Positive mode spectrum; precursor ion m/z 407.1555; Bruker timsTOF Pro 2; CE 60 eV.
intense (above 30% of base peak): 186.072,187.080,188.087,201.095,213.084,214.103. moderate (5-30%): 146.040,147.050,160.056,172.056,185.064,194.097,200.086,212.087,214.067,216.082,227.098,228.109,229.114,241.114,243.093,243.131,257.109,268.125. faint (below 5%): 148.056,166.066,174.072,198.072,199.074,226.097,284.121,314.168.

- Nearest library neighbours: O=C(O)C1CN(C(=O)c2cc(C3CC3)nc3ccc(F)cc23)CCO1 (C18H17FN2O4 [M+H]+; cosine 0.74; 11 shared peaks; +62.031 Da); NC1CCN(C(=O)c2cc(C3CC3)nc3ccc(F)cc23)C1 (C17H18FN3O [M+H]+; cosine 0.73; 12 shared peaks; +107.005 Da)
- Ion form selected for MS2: [M+H]+
- Formula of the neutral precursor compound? C19H23FN4O3S
- What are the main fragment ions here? 268.125 C16H15FN3+, 213.084 C13H10FN2+, 188.087 C12H11FN+, 186.072 C12H9FN+, 160.056 C10H7FN+
- What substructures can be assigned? amide, sulfonamide, benzene ring, pyridine, piperidine, aryl fluoride
- Proposed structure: CNS(=O)(=O)NC1CCN(C(=O)c2cc(C3CC3)nc3ccc(F)cc23)CC1
